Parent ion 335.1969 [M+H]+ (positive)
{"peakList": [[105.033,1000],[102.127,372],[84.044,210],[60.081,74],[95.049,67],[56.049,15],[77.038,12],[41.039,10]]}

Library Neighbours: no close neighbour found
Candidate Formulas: C18H32ClFS (-0.3 ppm), C18H26N2O4 (+1.1 ppm), C19H22N6 (-2.9 ppm), C16H31FN2S2 (-4.9 ppm); 14 CHNOPSFCl formulas within 5 ppm
Formula: C18H26N2O4
Fragments: 105.033 C7H5O+; 102.127 C6H16N+; 84.044 C4H6NO+
Rdbe: 7
Class: Amino acids, peptides, and analogues
Smiles: CCCN(CCC)C(=O)C(CCC(=O)O)NC(=O)c1ccccc1
Name: proglumide
Instrument: Orbitrap ID-X
Collision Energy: NCE 60%
